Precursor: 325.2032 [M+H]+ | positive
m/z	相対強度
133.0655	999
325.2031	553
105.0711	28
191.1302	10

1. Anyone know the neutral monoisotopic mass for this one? 324.1950
2. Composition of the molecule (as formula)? C19H24N4O
3. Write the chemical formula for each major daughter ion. 133.0655 C9H9O+
4. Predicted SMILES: Cc1ccc(C(=O)N2CCC(c3n[nH]c(C4CC4)n3)CC2)c(C)c1
5. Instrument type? Bruker timsTOF Pro 2
6. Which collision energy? 20 eV
7. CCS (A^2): 181.0
